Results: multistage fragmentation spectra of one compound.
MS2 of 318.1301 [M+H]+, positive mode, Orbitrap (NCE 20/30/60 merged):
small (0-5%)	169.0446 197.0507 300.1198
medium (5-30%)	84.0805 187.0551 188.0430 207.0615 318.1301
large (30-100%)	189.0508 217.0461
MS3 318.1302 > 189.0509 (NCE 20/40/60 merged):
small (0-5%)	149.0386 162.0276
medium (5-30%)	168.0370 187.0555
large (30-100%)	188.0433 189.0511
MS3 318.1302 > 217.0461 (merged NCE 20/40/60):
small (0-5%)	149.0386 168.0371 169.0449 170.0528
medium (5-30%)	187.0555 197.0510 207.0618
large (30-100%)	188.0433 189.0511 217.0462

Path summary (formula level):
C18H18F2NO2+ -(C6H11NO2)-> C12H7F2+
C18H18F2NO2+ -(C5H11NO)-> C13H7F2O+
formula: C18H17F2NO2
smiles: O=C(c1cccc(-c2c(F)cccc2F)c1)N1CCCC(O)C1
